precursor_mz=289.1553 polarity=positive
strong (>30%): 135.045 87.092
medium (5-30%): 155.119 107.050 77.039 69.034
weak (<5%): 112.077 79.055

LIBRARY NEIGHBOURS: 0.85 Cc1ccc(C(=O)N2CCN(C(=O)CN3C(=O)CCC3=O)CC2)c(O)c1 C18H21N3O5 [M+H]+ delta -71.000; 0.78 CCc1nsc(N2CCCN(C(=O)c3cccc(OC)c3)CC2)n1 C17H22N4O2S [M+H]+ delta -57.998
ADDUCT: [M+H]+
NEUTRAL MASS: 288.1474
CANDIDATE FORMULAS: C16H20N2O3 (+2.2 ppm), C14H22F2N2S (+2.9 ppm), C14H25O4P (-3.5 ppm), C15H25ClO3 (-4.2 ppm), C16H20F4 (-7.3 ppm); 20 CHNOPSFCl formulas within 10 ppm
FORMULA: C16H20N2O3
NAME: 2-(4-cyclopropanecarbonylpiperazine-1-carbonyl)-4-methylphenol
SMILES: Cc1ccc(O)c(C(=O)N2CCN(C(=O)C3CC3)CC2)c1
INSTRUMENT: Bruker timsTOF Pro 2
COLLISION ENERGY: 40 eV
CCS: 171.9
